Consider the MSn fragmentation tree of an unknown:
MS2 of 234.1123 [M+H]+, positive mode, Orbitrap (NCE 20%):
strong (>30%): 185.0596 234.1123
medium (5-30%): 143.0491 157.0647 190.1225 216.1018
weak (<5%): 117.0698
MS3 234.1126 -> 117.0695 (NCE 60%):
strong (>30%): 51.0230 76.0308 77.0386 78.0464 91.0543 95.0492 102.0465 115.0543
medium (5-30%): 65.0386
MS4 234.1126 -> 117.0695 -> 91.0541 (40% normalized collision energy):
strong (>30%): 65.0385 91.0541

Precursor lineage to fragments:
C13H16NO3+ -(C4H7NO3)-> C9H9+ -(C2H2)-> C7H7+
{"formula": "C13H15NO3", "class": "Organoheterocyclic compounds / Piperidines", "smiles": "CN1C(=O)CCC(C(=O)O)C1c1ccccc1"}
